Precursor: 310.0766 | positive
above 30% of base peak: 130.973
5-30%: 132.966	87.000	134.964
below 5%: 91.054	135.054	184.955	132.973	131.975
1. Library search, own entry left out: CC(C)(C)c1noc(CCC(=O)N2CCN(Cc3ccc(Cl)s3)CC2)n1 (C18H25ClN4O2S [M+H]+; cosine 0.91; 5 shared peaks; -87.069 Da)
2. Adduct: [M+H]+
3. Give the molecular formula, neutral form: C14H16ClN3OS
4. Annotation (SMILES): CCN(Cc1ccc(Cl)s1)C(=O)c1cc(C2CC2)[nH]n1
5. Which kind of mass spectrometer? Bruker timsTOF Pro 2
6. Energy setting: 60 eV
7. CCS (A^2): 253.9
